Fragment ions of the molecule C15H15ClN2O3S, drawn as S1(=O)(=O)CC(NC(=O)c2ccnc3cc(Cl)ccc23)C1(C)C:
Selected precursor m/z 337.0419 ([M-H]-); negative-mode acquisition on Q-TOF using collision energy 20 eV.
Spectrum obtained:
162.0121 17.6 <C9H5ClN->
176.0284 13.9
187.0073 9.5 <C10H4ClN2->
205.0180 10.7 <C10H6ClN2O->
231.0335 7.4 <C12H8ClN2O->
245.0859 5.5 <C14H14ClN2->
259.0652 50.9 <C14H12ClN2O->
272.0736 15.8
273.0810 100.0 <C15H14ClN2O->
337.0429 15.8 <C15H14ClN2O3S->
